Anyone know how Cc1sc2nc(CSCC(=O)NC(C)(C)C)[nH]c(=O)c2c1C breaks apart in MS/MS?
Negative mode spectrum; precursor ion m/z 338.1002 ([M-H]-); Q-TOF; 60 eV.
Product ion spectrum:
BEGIN PEAKS
* 150.0382 -> 7;
* 152.0170 -> 12;
* 178.0208 -> 7 = C8H6N2OS-;
* 191.0282 -> 23 = C9H7N2OS-;
* 192.0355 -> 10 = C9H8N2OS-;
* 193.0444 -> 100 = C9H9N2OS-;
* 205.0437 -> 6
END PEAKS
Collision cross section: 181.3
